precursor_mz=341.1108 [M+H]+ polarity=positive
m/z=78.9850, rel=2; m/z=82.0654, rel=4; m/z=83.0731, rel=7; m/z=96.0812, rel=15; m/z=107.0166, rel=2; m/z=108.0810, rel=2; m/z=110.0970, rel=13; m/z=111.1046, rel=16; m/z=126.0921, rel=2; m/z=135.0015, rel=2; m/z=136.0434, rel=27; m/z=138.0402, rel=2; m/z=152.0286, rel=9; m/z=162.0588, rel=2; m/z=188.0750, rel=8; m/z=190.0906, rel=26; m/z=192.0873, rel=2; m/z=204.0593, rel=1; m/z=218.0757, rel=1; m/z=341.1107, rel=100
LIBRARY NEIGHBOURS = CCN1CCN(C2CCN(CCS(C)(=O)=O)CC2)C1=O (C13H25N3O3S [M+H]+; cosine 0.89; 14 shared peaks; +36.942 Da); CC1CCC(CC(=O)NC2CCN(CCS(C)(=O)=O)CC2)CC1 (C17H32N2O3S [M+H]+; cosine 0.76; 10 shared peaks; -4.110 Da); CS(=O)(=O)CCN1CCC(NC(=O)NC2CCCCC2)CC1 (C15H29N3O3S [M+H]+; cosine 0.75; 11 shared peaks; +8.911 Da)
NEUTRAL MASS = 340.1028
CANDIDATE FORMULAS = C8H17ClF4N6O2 (-0.7 ppm), C14H20N4O2S2 (+2.2 ppm), C13H25ClN2O2S2 (-3.2 ppm), C14H14F6N2O (+7.3 ppm); 89 CHNOPSFCl formulas within 10 ppm
FORMULA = C14H20N4O2S2
FRAGMENTS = 190.0906 C8H16NO2S+; 136.0434 C4H10NO2S+; 111.1046 C7H13N+; 110.0970 C7H12N+; 96.0812 C6H10N+
SMILES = CS(=O)(=O)CCN1CCC(Nc2ncnc3ccsc23)CC1
INSTRUMENT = Bruker timsTOF Pro 2
COLLISION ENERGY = stepped 20/40/60 eV
CCS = 171.7
